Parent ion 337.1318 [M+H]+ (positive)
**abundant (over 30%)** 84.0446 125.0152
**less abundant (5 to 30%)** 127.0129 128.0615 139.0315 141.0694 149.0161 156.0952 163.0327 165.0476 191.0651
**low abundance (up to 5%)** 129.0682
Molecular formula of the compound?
C17H21ClN2O3
Interpreted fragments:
165.0476 C10H10Cl+; 163.0327 C10H8Cl+; 156.0952 C12H12+; 141.0694 C11H9+; 139.0315 C8H8Cl+; 128.0615 C10H8+; 125.0152 C7H6Cl+; 84.0446 C4H6NO+
Hallmark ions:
125.0152 = chlorobenzyl
Functional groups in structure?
amide; lactam; benzene ring; aryl chloride
Structure, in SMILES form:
O=C1CCC(C(=O)NCC2(c3ccccc3Cl)CCOCC2)N1
Which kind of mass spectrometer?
Bruker timsTOF Pro 2
CE:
40 eV
Collision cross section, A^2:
172.9
